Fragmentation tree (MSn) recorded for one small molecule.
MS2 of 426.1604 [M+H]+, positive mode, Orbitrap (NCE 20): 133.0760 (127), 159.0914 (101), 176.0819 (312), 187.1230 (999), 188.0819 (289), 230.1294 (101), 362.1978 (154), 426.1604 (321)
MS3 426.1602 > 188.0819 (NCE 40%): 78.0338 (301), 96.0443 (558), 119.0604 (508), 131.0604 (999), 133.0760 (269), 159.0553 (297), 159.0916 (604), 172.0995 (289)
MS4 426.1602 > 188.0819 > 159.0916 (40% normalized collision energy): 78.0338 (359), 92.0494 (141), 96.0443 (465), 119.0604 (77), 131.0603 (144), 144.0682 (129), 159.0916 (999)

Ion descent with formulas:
C21H24N5O3S+ -(C11H14N2O2S)-> C10H10N3O+
Formula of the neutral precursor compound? C21H23N5O3S. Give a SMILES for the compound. Cc1nc2ccccn2c1C(=O)N1CCC(N2c3ccccc3N(C)S2(=O)=O)CC1.
